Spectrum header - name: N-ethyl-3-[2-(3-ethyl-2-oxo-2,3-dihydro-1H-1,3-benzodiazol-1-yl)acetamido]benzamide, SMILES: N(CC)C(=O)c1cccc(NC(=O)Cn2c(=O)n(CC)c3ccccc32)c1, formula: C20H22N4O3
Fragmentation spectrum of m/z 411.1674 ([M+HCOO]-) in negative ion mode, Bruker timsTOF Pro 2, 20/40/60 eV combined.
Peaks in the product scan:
+ (0-5%): 117.0444 [C7H5N2-], 163.0883 [C9H11N2O-], 173.0717 [C10H9N2O-]
++ (5-30%): 118.0283 [C7H4NO-], 133.0405 [C7H5N2O-], 163.0846, 189.0668 [C10H9N2O2-]
+++ (30-100%): 161.0726 [C9H9N2O-], 365.1630 [C20H21N4O3-]
